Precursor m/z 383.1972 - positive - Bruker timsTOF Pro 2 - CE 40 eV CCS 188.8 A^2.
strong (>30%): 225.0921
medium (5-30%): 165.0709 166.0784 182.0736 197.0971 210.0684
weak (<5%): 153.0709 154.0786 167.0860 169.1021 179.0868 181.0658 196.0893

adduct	[M+H]+
formula	C22H26N2O4
precursor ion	C22H27N2O4+
fragments	225.0921 C15H13O2+, 210.0684 C14H10O2+, 197.0971 C14H13O+, 182.0736 C13H10O+, 166.0784 C13H10+, 165.0709 C13H9+, 154.0786 C12H10+
smiles	CNC(=O)CC1CN(C(=O)c2cc(OC)ccc2-c2ccccc2C)CC1O
name	rac-2-[(3R,4S)-4-hydroxy-1-{4-methoxy-2'-methyl-[1,1'-biphenyl]-2-carbonyl}pyrrolidin-3-yl]-N-methylacetamide
